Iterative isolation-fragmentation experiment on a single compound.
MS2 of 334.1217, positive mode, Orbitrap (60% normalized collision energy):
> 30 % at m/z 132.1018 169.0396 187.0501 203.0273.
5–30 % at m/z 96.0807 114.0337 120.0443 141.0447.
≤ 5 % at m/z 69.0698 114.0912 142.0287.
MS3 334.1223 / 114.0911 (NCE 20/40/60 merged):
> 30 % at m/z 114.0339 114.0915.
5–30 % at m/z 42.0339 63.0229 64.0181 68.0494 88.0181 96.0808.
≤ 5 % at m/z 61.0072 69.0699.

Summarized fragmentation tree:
C16H20N3O3S+, minus C10H8N2O2S gives C6H12NO+
{"adduct": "[M+H]+", "formula": "C16H19N3O3S", "smiles": "O=C(c1ncsc1Nc1ccccc1)N1CC(CO)C(CO)C1", "name": "rac-[(3R,4R)-4-(hydroxymethyl)-1-[5-(phenylamino)-1,3-thiazole-4-carbonyl]pyrrolidin-3-yl]methanol"}
